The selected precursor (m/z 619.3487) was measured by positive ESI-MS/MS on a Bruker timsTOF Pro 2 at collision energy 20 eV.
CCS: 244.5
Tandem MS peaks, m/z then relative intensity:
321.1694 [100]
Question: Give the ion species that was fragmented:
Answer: [2M+Na]+
Question: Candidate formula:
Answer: C17H22N4O
